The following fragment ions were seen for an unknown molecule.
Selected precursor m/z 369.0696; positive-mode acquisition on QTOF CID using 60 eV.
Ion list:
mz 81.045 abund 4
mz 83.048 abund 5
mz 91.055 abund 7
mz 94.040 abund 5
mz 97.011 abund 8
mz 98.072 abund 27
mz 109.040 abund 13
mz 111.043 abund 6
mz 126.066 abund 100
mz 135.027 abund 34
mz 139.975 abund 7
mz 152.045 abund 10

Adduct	[M+H]+
Neutral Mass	368.0613
Precursor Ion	C14H17N4O4S2+
Fragments	135.027 C8H7S+; 126.066 C5H8N3O+; 98.072 C4H8N3+
Formula	C14H16N4O4S2
Rdbe	9
Groups	urea, thiophene
Smiles	C1(C)CC(NC(=O)Nc2nccn(C)c2=O)c2ccsc2S1(=O)=O
